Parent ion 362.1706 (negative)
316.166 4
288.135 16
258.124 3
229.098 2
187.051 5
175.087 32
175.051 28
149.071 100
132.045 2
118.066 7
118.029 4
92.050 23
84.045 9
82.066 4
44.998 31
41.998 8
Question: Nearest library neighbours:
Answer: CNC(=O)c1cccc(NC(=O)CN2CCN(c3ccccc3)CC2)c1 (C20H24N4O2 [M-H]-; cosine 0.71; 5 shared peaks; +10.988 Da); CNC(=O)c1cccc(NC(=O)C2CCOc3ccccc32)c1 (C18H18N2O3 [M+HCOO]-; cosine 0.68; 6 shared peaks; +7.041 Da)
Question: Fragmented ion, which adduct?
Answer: [M+HCOO]-
Question: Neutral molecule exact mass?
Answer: 317.1739
Question: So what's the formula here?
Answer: C17H23N3O3
Question: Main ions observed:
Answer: 288.135 C15H18N3O3-; 175.087 C10H11N2O-; 175.051 C9H7N2O2-; 149.071 C8H9N2O-; 92.050 C6H6N-
Question: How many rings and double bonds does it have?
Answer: 8
Question: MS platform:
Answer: Orbitrap ID-X
Question: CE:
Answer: NCE 60%
